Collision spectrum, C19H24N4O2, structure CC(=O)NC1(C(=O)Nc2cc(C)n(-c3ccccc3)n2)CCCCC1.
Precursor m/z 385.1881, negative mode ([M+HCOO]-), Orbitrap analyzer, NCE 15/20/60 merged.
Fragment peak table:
mz | I(rel) % | assignment
---: | ---: | ---:
44.9977 | 10 | 
166.0867 | 2 | C9H12NO2-
171.0796 | 3 | C10H9N3-
172.0875 | 18 | C10H10N3-
297.1718 | 16 | C17H21N4O-
339.1826 | 100 | C19H23N4O2-
